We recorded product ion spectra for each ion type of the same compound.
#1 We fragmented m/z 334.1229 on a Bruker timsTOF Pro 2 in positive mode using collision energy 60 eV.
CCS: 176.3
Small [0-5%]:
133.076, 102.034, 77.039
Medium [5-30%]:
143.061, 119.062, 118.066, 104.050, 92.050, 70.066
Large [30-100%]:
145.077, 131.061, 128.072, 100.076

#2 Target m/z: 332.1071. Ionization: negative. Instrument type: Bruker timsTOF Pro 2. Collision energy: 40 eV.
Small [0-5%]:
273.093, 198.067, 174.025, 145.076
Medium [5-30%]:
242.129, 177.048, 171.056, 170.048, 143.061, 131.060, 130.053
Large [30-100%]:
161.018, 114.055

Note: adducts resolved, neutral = 333.1156 from 334.1229 as [M+H]+; 333.1144 from 332.1071 as [M-H]-.
Q: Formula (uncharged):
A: C16H19N3O3S
Q: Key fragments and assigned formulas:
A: from the [M-H]- precursor, 171.056 C10H7N2O-, 161.018 C8H5N2S-, 131.060 C8H7N2-, 130.053 C8H6N2-, 114.055 C5H8NO2-
Q: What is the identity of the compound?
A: (2R)-1-(2-{2-[(methylsulfanyl)methyl]-1H-1,3-benzodiazol-1-yl}acetyl)pyrrolidine-2-carboxylic acid
Q: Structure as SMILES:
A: CSCc1nc2ccccc2n1CC(=O)N1CCCC1C(=O)O
